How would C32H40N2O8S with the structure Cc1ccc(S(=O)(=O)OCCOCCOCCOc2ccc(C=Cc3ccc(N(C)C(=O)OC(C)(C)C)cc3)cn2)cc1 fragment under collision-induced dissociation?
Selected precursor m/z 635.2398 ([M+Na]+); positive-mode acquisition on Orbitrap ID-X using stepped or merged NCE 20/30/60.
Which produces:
abundant (above 30% of base peak) at m/z 253.134.
less abundant (5-30%) at m/z 297.124, 363.168 [C20H24N2NaO3+], 407.158, 535.188 [C27H32N2NaO6S+], 579.177 [C28H32N2NaO8S+].
